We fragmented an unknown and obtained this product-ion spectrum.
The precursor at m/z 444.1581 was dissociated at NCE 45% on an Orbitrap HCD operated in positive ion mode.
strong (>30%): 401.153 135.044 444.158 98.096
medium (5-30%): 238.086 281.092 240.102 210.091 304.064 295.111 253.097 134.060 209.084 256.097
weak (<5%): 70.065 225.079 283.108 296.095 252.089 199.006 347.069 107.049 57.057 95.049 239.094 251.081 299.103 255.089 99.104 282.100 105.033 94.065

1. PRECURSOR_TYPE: [M+H]+
2. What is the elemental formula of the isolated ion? C22H26N3O5S+
3. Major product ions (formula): 283.108 C16H15N2O3+, 281.092 C16H13N2O3+, 253.097 C15H13N2O2+, 98.096 C6H12N+, 70.065 C4H8N+
4. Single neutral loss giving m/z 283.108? C6H11NO2S
5. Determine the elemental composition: C22H25N3O5S
6. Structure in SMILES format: c1(-c2nnc(-c3ccccc3OC)o2)ccc(OC)c(S(=O)(=O)N2CCCCCC2)c1
7. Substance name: 1-{2-METHOXY-5-[5-(2-METHOXYPHENYL)-1,3,4-OXADIAZOL-2-YL]BENZENESULFONYL}AZEPANE
